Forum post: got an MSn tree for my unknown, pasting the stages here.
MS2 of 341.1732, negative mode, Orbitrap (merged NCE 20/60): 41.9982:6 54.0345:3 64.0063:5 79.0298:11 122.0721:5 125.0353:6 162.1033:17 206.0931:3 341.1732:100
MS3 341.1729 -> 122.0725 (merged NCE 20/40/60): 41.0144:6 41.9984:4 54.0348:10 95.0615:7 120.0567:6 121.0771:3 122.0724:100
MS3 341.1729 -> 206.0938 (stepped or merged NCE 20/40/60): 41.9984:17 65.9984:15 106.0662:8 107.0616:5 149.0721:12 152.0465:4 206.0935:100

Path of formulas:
C17H21N6O2- -(C11H13N3O2)-> C6H8N3-
C17H21N6O2- -(C7H9N3)-> C10H12N3O2-
ADDUCT	[M-H]-
FORMULA	C17H22N6O2
SMILES	Cc1ncnc(N2CC3CN(c4cc(=O)n(C)c(=O)[nH]4)CC3C2)c1C
